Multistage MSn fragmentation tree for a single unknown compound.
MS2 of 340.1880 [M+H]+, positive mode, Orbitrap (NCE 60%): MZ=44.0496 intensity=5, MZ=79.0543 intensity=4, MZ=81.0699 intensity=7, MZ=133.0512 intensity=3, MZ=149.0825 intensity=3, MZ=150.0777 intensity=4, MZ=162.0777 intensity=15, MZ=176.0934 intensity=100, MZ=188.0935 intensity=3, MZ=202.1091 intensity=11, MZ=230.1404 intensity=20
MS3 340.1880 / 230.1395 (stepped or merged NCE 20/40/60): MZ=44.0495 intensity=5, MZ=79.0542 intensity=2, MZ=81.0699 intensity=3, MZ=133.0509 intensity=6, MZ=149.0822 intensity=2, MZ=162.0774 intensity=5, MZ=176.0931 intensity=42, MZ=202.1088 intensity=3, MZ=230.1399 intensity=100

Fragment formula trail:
C17H22N7O+, minus C5H6N2O gives C12H16N5+
formula: C17H21N7O
smiles: Cc1cnc(OCC2CCCN(c3ncnc4c3cnn4C)C2)nc1
